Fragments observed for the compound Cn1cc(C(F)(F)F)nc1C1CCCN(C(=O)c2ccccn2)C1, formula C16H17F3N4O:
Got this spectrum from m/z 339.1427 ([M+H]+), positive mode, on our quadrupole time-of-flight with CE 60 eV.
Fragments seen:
78.034 (100)
132.069 (7)
157.058 (8)
163.049 (13)
175.087 (50)
195.093 (24)
201.064 (10)
202.072 (9)
Ion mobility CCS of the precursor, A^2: 167.9
